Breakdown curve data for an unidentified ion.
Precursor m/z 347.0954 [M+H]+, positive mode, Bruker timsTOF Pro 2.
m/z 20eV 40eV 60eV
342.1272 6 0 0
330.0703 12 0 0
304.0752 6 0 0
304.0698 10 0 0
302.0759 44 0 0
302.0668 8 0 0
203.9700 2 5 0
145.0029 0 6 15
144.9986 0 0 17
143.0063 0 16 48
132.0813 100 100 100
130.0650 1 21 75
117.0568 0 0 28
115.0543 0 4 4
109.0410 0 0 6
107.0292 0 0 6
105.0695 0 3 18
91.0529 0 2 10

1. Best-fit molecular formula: C18H16ClFN2O2
2. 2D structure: NC(=O)C1Cc2ccccc2CN1C(=O)Cc1c(F)cccc1Cl
